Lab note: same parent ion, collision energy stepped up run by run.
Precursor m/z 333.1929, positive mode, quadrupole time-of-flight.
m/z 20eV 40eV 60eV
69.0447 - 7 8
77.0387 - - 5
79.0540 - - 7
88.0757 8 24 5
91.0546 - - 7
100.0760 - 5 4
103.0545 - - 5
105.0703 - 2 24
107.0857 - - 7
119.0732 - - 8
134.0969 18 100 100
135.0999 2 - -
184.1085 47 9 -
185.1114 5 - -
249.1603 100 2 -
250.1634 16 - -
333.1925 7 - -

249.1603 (C14H21N2O2+) rules the low-energy spectrum, and 134.0969 (C9H12N+) rules the high-energy one.
Q: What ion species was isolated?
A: [M+H]+
Q: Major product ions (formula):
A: 249.1603 C14H21N2O2+, 184.1085 C8H14N3O2+, 134.0969 C9H12N+, 105.0703 C8H9+, 88.0757 C4H10NO+
Q: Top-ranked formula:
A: C17H24N4O3
Q: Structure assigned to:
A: N-(2,3-dimethylphenyl)-2-[(2-methoxyethyl)[(3-methyl-1,2,4-oxadiazol-5-yl)methyl]amino]acetamide
Q: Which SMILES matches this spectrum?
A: COCCN(CC(=O)Nc1cccc(C)c1C)Cc1nc(C)no1
